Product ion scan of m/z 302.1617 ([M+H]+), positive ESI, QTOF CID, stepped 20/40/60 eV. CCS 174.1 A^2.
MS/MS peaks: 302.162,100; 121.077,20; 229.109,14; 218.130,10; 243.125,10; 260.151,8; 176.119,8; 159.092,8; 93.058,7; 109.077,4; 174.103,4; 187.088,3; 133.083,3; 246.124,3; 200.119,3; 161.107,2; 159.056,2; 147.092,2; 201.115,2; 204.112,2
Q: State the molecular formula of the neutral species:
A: C15H19N5O2
Q: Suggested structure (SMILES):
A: CC(=O)NC1(c2nc(C)no2)CCN(c2ccnc(C)c2)C1
